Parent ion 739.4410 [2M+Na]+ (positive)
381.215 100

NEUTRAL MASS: 358.2256
FORMULA: C21H30N2O3
FRAGMENTS: 381.215 C21H30N2NaO3+
INSTRUMENT: Bruker timsTOF Pro 2
COLLISION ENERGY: 20/40/60 eV combined
CCS: 282.3
